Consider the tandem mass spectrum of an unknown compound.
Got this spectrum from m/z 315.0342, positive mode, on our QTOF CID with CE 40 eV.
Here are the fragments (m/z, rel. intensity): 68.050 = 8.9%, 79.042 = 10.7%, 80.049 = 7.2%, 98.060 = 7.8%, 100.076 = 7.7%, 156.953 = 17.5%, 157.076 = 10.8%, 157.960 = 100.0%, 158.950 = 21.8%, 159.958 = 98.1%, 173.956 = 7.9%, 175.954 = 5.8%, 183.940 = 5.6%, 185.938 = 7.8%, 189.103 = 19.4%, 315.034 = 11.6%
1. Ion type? [M+H]+
2. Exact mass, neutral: 314.0266
3. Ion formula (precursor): C12H16BrN2O3+
4. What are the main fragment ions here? 189.103 C11H13N2O+; 157.960 C5H5BrN+; 157.076 C10H9N2+; 156.953 C5H4BrN+; 79.042 C5H5N+
5. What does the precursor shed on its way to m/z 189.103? CH3BrO2
6. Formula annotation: C12H15BrN2O3
7. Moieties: amide; alcohol; methoxy; pyridine; pyrrolidine; aryl bromide
8. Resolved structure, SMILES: COC1CC(CO)N(C(=O)c2ccncc2Br)C1
